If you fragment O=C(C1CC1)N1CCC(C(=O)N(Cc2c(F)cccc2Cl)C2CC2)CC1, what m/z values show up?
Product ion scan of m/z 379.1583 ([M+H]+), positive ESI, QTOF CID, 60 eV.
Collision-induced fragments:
30-100% at m/z 84.0813 [C5H10N+] 112.0762 [C6H10NO+] 143.0064 [C7H5ClF+].
5-30% at m/z 69.0341 [C4H5O+] 94.0658 107.0301 [C7H4F+].
0-5% at m/z 82.0648 [C5H8N+] 84.0450 [C4H6NO+] 200.0658 [C10H12ClFN+].
CCS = 183.2
